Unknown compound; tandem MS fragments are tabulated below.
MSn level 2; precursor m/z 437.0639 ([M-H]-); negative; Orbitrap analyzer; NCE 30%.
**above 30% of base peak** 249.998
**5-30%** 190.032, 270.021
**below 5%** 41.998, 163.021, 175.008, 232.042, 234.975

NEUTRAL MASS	438.0708
FORMULA	C22H18N2O4S2
RDBE	15
SMILES	COc1ccc(C2c3sc(=O)[nH]c3SC3C(=O)N(c4ccc(C)cc4)C(=O)C32)cc1
